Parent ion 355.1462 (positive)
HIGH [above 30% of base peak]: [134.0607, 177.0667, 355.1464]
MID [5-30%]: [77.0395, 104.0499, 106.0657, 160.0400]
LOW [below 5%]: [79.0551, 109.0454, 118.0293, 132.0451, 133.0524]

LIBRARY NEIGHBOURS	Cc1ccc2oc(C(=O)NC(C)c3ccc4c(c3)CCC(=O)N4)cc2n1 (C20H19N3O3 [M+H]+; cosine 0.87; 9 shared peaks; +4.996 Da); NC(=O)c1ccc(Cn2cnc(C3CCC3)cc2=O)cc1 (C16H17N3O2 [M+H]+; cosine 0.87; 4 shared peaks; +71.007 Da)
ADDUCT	[M+H]+
FORMULA	C20H19FN2O3
FRAGMENTS	106.0657 C7H8N+; 104.0499 C7H6N+
SMILES	c1ccc(F)cc1C1(NC(=O)c2cc3nc(C)ccc3o2)CCOCC1
INSTRUMENT	Bruker timsTOF Pro 2
COLLISION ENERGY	stepped 20/40/60 eV
CCS	193.4
